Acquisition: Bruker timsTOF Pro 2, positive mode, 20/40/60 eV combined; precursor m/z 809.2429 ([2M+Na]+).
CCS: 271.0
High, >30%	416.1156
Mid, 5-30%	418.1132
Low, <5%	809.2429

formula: C19H21ClFN3O3
